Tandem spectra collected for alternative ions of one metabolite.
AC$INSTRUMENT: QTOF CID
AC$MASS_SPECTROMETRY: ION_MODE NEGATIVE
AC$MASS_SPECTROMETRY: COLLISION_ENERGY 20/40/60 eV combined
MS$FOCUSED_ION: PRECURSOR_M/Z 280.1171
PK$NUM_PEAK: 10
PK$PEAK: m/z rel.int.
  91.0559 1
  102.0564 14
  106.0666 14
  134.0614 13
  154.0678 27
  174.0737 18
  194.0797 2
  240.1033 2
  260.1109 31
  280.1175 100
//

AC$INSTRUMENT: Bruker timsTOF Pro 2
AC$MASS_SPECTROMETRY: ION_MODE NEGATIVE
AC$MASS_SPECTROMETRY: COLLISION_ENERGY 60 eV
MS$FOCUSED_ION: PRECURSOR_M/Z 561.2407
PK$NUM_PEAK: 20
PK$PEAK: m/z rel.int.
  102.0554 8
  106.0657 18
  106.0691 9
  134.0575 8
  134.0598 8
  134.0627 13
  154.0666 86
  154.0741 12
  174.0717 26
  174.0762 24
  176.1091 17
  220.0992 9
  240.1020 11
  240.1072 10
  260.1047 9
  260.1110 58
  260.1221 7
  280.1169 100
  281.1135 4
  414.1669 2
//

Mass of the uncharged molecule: 281.1244 from 280.1171 as [M-H]-; 281.1240 from 561.2407 as [2M-H]-.
formula	C12H18F3NO3
fragments	from the [M-H]- precursor, 260.1109 C12H16F2NO3-, 174.0737 C8H10F2NO-, 154.0678 C8H9FNO-, 106.0666 C7H8N-, 102.0564 C4H8NO2-
smiles	CC(CNC(=O)C1CCCCC1C(F)(F)F)C(=O)O
